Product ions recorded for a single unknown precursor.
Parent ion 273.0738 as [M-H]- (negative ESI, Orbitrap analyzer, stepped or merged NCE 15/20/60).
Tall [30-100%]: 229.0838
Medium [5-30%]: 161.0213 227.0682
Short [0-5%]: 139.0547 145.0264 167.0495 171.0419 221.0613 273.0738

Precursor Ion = C13H12F3O3-
Formula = C13H13F3O3
Smiles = c1(C(F)(F)F)cccc(C2(C(=O)O)CCOCC2)c1
